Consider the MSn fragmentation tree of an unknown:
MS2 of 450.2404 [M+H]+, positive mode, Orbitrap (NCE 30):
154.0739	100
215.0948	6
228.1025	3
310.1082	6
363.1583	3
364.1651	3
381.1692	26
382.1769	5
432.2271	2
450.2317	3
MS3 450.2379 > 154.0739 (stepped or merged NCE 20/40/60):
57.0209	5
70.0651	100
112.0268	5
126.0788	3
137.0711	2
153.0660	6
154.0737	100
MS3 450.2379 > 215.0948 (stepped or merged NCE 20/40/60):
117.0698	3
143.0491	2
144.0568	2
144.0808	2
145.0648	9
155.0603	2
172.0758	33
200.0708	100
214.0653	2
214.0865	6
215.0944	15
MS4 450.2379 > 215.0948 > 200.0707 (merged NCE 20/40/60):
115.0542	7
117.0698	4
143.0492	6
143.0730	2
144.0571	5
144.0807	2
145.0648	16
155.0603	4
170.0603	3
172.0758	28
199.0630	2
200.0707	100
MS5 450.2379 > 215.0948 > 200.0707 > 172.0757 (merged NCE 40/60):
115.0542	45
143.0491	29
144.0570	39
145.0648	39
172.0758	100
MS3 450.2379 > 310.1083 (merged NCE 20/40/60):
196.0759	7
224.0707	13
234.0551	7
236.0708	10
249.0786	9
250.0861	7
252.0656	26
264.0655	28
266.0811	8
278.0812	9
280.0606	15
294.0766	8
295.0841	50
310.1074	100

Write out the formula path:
C26H32N3O4+ -(C19H22NO2)-> C7H10N2O2+
C26H32N3O4+ -(C13H19N2O2)-> C13H13NO2+ -(CH3)-> C12H10NO2+ -(CO)-> C11H10NO+
- From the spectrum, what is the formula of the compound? C26H31N3O4
- What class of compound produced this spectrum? Benzopyrans / 1-benzopyrans
- Tentative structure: C=CC(C)(C)C1(CC2NC(=O)C3CCCN3C2=O)C(=O)Nc2cc3c(cc21)C=CC(C)(C)O3
- Compound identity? Asperversiamide H
